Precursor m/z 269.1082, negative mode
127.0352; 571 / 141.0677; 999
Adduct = [M-H]-
Formula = C11H18N4O2S
Fragments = 141.0677 C6H9N2O2-; 127.0352 C5H7N2S-
Smiles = Cc1nc(NC(=O)NCC(C)(C)C(N)=O)sc1C
Instrument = Bruker timsTOF Pro 2
Collision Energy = 20 eV
Ccs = 178.8
